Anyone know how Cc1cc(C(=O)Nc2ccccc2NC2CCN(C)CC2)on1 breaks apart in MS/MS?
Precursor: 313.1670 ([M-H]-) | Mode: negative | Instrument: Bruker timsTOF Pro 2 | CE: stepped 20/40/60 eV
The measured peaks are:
Major (30-100%): 230.1295 [C13H16N3O-], 313.1670 [C17H21N4O2-] | Moderate (5-30%): 131.0605 [C8H7N2-], 132.0331 [C7H4N2O-], 133.0414 [C7H5N2O-], 271.1570 [C15H19N4O-] | Minor (0-5%): 130.0530 [C8H6N2-]
